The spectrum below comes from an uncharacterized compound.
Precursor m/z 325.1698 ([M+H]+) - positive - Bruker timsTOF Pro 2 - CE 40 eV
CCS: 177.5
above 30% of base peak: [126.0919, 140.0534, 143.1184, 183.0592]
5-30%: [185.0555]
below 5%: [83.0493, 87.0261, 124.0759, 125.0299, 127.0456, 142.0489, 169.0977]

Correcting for [M+H]+, the parent compound comes out at 325.1698 - 1.0073 = 324.1625 Da.
33 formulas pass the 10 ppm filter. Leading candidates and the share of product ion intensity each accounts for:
C15H24N4O2S +1.6 ppm, 97%
C14H26ClFN2O3 +2.9 ppm, 69%
C13H26FN2O4P +3.4 ppm, 71%
C13H29N2O3PS -3.5 ppm, 65%
m/z 140.0534 is explained by C15H24N4O2S as C7H10NS+; no subformula of C13H26FN2O4P matches it.
Final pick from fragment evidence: C15H24N4O2S, at +1.6 ppm, RDBE 6.
Major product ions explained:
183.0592 C8H11N2OS+, loss of C7H14N2O
143.1184 C7H15N2O+, loss of C8H10N2OS
140.0534 C7H10NS+, loss of C8H15N3O2
127.0456 C6H9NS+, loss of C9H16N3O2
126.0919 C7H12NO+, loss of C8H13N3OS
124.0759 C7H10NO+, loss of C8H15N3OS
Fragments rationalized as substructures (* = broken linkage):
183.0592 *C(=O)NCCc1ncc(CC)s1
143.1184 *N1CCCC(CC(N)=O)C1
140.0534 *CCc1ncc(CC)s1
127.0456 *Cc1ncc(CC)s1
The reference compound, CCc1cnc(CCNC(=O)N2CCCC(CC(N)=O)C2)s1, has the formula C15H24N4O2S.
